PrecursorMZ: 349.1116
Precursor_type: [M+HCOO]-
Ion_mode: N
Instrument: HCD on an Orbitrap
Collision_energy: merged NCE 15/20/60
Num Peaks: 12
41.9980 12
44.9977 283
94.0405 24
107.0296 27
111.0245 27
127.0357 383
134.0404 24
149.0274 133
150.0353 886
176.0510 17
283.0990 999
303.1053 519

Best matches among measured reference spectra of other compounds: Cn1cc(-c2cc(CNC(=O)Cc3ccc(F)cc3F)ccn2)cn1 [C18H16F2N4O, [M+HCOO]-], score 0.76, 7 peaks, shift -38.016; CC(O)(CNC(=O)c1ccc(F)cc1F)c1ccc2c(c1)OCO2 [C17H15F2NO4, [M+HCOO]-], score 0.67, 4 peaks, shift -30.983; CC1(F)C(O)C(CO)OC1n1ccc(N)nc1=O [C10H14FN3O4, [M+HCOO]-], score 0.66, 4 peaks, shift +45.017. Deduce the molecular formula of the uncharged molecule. C15H14F2N4O. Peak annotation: 303.1053 C15H13F2N4O-; 283.0990 C15H12FN4O-. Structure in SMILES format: O=C(Cc1ccc(F)cc1F)NC1CN(c2cnccn2)C1. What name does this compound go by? 2-(2,4-difluorophenyl)-N-[1-(pyrazin-2-yl)azetidin-3-yl]acetamide.
